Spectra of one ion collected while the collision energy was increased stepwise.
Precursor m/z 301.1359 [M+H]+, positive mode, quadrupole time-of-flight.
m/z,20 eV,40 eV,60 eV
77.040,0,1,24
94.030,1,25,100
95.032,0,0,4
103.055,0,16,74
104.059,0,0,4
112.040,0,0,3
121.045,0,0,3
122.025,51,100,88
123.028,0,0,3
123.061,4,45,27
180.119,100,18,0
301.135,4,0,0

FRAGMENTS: 180.119 C11H15FN+, 123.061 C8H8F+, 122.025 C6H4NO2+
FORMULA: C17H17FN2O2
SMILES: O=C(c1cccnc1O)N(CCc1cccc(F)c1)C1CC1
